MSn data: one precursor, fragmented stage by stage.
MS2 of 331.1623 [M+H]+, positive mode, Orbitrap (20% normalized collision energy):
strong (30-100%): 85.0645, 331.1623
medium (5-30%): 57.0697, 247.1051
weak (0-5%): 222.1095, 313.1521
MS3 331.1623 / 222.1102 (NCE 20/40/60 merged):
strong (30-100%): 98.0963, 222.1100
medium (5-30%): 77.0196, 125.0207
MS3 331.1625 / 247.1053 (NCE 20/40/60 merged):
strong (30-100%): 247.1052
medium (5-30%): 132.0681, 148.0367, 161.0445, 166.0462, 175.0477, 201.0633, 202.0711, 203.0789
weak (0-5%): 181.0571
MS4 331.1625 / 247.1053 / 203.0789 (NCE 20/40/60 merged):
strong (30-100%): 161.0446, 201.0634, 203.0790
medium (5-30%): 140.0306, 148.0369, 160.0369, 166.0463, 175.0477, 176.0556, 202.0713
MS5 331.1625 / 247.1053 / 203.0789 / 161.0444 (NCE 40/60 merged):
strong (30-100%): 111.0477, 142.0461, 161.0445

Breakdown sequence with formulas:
C16H22F3N2O2+, minus C5H8O gives C11H14F3N2O+, minus C2H4O gives C9H10F3N2+, minus C2H4N gives C7H6F3N+
Question: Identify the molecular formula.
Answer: C16H21F3N2O2
Question: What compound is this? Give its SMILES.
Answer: CC(C)CC(=O)Nc1cc(C(F)(F)F)ccc1N1CCOCC1
